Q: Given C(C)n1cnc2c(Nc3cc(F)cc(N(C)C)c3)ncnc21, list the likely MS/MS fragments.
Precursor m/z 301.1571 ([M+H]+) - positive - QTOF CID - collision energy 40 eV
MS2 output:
High:
285.1265 [C14H14FN6+],257.0991
Mid:
273.1265 [C13H14FN6+],301.1577 [C15H18FN6+],253.1200 [C13H13N6+],229.0772 [C11H8FN5+],256.0995 [C13H11FN5+],228.0688 [C11H7FN5+],281.1516 [C15H17N6+],230.0839 [C11H9FN5+]
Low:
210.0783 [C11H8N5+],270.1104,226.1088,269.1071 [C14H12FN5+],259.1152,271.1114 [C13H12FN6+],237.0922,138.0719 [C8H9FN+],265.1205 [C14H13N6+]
CCS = 173.4
